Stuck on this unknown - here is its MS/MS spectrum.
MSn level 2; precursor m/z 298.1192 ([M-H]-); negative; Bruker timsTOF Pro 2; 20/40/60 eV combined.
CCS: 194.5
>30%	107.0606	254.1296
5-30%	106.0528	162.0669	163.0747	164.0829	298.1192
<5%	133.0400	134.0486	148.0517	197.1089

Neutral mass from [M-H]-: 298.1192 + 1.0073 = 299.1265 Da.
29 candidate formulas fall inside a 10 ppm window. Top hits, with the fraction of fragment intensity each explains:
C16H17N3O3 -1.7 ppm, 100%
C10H18N7O2P +1.7 ppm, 100%
C9H14FN9O2 +3.4 ppm, 100%
Rather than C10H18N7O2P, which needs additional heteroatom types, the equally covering C16H17N3O3 is selected (-1.7 ppm, RDBE 10).
Interpretation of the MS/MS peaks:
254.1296 C15H16N3O-, loss of carbon dioxide (CO2)
164.0829 C8H10N3O-, loss of C8H6O2
162.0669 C8H8N3O-, loss of C8H8O2
148.0517 C7H6N3O-, loss of C9H10O2
107.0606 C6H7N2-, loss of C10H9NO3
The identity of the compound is Cc1ncc(C(=O)N(C)Cc2ccc(C(=O)O)cc2)c(C)n1, formula C16H17N3O3.
